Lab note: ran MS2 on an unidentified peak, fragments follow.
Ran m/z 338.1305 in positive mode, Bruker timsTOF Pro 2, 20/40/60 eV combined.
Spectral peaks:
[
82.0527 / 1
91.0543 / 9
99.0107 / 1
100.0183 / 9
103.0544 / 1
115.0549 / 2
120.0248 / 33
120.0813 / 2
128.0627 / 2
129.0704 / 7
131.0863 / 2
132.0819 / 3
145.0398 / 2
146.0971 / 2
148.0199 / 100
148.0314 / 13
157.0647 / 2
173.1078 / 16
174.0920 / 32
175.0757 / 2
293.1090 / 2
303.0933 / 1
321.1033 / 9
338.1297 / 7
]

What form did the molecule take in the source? [M+H]+. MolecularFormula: C19H16FN3O2. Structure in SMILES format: C1CC(=O)NC(c2ccccc2)C1NC(=O)c1ccc(F)c(C#N)c1.
